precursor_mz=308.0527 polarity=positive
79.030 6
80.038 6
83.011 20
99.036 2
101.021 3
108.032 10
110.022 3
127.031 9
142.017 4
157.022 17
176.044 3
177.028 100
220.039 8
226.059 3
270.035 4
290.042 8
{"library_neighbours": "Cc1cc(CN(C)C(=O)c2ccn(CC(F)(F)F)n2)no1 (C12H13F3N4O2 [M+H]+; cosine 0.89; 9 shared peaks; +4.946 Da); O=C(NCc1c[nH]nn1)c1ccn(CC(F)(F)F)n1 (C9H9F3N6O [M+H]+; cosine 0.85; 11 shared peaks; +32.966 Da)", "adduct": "[M+H]+", "formula": "C10H9ClF3N5O", "smiles": "FC(F)(F)Cn1ccc(C(=O)Nc2nn(C)cc2Cl)n1", "instrument": "Bruker timsTOF Pro 2", "collision_energy": "60 eV", "ccs": "161.9"}
